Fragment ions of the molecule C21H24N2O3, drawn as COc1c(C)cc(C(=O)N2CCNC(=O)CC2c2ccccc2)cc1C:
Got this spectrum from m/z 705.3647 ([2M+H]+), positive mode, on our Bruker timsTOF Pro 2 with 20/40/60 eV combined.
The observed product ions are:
# m/z | Intensity | assignment
163.0759 | 100 | C10H11O2+
353.1853 | 78 | C21H25N2O3+
173.1077 | 14 | C11H13N2+
249.1233 | 8 | C13H17N2O3+
205.1348 | 8 | C12H17N2O+
206.1166 | 3 | C12H16NO2+
131.0496 | 2 | C9H7O+
Ion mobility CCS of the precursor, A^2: 264.9
